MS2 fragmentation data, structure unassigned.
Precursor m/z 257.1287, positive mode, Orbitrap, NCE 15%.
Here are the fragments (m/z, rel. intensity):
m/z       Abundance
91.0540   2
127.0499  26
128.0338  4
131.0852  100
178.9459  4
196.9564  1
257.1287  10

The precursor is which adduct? [M+H]+. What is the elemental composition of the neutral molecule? C15H16N2O2. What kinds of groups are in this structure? amide, benzene ring. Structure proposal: C1C(NC(=O)c2coc(C)n2)CC1c1ccccc1.
